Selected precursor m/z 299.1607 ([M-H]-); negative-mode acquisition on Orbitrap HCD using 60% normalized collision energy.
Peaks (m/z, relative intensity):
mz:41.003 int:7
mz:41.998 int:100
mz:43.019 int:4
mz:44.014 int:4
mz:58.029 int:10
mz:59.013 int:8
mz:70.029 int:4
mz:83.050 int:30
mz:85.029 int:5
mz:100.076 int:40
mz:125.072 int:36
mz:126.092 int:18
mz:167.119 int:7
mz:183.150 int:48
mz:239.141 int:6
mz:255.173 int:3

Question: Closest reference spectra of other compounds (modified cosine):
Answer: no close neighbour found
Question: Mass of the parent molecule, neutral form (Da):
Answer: 300.1685
Question: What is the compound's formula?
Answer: C14H24N2O5
Question: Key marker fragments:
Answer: 59.013 = acetate or sugar cross-ring ion; 41.998 = cyanate
Question: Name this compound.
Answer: 5-{[1-(ethoxycarbonyl)piperidin-4-yl]amino}-3-methyl-5-oxopentanoic acid
Question: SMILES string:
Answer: CCOC(=O)N1CCC(NC(=O)CC(C)CC(=O)O)CC1
